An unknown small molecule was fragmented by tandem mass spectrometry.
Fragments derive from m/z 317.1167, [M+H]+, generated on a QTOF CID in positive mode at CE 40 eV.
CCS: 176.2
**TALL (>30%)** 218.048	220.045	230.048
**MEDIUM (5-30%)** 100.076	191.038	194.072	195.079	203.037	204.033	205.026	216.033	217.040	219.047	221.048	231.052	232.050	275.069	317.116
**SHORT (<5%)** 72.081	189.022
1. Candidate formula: C16H17ClN4O
2. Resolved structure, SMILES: CC(C)NC(=O)CN(C)c1c(C#N)cnc2ccc(Cl)cc12
